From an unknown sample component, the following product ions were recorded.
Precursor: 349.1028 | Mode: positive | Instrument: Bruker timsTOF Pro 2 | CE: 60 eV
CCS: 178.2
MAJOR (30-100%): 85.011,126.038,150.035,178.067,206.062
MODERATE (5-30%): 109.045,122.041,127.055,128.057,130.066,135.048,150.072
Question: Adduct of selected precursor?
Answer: [M+H]+
Question: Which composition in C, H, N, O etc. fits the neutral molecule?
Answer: C17H17FN2O3S
Question: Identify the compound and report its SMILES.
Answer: Cc1nc(C)c(COC(=O)c2cc(N3CCCC3=O)ccc2F)s1
